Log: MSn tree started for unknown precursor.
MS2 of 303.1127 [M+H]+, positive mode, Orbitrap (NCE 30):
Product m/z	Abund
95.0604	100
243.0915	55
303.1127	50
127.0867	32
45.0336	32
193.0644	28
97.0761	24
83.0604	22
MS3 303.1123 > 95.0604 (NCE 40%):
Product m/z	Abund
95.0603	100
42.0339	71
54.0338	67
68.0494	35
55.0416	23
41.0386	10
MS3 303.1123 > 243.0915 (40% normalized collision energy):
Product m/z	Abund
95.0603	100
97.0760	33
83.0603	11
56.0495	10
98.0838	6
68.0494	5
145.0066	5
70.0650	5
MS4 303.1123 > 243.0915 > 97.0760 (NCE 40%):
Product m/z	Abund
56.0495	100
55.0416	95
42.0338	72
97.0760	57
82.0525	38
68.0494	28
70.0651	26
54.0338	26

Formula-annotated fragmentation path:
C11H19N4O4S+ -(C6H12N2O4S)-> C5H7N2+
C11H19N4O4S+ -(C2H4O2)-> C9H15N4O2S+ -(C4H6N2O2S)-> C5H9N2+
formula	C11H18N4O4S
smiles	COCC(=O)N1CCN(S(=O)(=O)c2cn(C)cn2)CC1
name	2-methoxy-1-{4-[(1-methyl-1H-imidazol-4-yl)sulfonyl]piperazin-1-yl}ethan-1-one
